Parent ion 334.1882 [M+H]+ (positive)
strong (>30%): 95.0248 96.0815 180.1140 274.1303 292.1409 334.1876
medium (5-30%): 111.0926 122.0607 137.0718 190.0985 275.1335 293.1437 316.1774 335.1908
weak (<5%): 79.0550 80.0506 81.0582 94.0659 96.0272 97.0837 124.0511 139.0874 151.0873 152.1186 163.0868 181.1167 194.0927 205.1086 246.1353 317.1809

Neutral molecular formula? C16H23N5O3. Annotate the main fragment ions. 292.1409 C13H18N5O3+, 274.1303 C13H16N5O2+, 190.0985 C10H12N3O+, 180.1140 C9H14N3O+, 137.0718 C7H9N2O+, 122.0607 C7H8NO+, 96.0815 C6H10N+, 95.0248 C4H3N2O+. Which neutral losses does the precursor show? C3H6 (propene) to 292.1409. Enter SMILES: C(=O)(c1ccnn1C(C)C)N1CCCC(O)(Cc2nc(C)no2)C1. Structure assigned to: 3-[(3-methyl-1,2,4-oxadiazol-5-yl)methyl]-1-[1-(propan-2-yl)-1H-pyrazole-5-carbonyl]piperidin-3-ol. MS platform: Bruker timsTOF Pro 2. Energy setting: stepped 20/40/60 eV. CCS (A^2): 176.0.
